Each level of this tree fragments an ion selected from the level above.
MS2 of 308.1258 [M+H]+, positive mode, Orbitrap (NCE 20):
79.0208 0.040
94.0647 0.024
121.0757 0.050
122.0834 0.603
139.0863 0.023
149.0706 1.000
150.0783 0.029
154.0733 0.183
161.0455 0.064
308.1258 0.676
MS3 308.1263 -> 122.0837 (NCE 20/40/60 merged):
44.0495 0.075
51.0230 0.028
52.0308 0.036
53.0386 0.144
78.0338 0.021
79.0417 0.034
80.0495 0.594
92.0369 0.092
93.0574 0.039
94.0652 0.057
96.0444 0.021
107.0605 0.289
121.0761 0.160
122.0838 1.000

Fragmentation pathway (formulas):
C15H14N7O+ -(C8H4N5O)-> C7H10N2+
{"formula": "C15H13N7O", "smiles": "CN(C)c1cc(-c2nc(-c3cnc4cnccn34)no2)ccn1"}
